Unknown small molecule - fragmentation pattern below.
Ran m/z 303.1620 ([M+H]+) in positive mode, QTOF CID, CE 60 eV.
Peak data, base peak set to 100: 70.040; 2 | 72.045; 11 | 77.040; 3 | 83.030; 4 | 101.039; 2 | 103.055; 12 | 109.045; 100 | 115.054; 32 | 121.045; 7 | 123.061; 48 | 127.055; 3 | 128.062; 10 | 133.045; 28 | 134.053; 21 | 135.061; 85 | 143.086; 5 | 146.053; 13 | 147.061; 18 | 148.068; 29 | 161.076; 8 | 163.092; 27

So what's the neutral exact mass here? 302.1543. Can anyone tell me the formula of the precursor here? C16H20FN4O+. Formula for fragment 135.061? C9H8F+. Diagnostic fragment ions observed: 109.045 = fluorobenzyl. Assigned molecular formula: C16H19FN4O. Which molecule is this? N-(5-fluoro-2-methyl-1,2,3,4-tetrahydronaphthalen-1-yl)-3-(1H-1,2,4-triazol-1-yl)propanamide. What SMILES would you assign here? CC1CCc2c(F)cccc2C1NC(=O)CCn1cncn1.
